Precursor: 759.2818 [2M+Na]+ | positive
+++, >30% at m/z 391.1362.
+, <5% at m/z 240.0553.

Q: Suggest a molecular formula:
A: C17H19F3N4O2
Q: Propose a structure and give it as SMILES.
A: Cc1cc(NC(=O)N2CCC(F)(F)C(CO)C2)nn1-c1cccc(F)c1
Q: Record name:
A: 4,4-difluoro-N-[1-(3-fluorophenyl)-5-methyl-1H-pyrazol-3-yl]-3-(hydroxymethyl)piperidine-1-carboxamide
Q: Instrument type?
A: Bruker timsTOF Pro 2
Q: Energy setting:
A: stepped 20/40/60 eV
Q: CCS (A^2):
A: 258.9
